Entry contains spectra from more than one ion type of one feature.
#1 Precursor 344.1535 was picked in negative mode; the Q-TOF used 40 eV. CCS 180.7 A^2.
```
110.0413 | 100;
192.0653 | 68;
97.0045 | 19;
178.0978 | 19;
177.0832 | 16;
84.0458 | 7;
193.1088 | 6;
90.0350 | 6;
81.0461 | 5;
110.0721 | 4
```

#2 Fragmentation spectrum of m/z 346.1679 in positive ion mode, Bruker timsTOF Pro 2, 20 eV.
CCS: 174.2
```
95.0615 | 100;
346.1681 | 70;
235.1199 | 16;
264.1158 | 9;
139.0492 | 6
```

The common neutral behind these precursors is 345.1608 from 344.1535 as [M-H]-; 345.1606 from 346.1679 as [M+H]+.
- Deduce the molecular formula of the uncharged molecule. C17H20FN5O2
- Formula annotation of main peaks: from the [M-H]- precursor, 192.0653 C8H8N4O2-; 178.0978 C9H12N3O-; 177.0832 C10H10FN2-; 110.0413 C6H5FN-; 97.0045 C3HN2O2-
- SMILES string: c1cc(F)cc(N2CCCC(NC(=O)NCc3cnn(C)c3)C2=O)c1
